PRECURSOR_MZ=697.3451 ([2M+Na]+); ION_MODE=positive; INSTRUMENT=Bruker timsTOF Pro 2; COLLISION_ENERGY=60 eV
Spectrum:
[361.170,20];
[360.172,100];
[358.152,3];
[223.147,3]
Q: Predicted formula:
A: C20H23N3O2
Q: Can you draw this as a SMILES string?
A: CC(C)Oc1ccc(C(=O)N2CCN(C3CC3)c3ccccc32)cn1
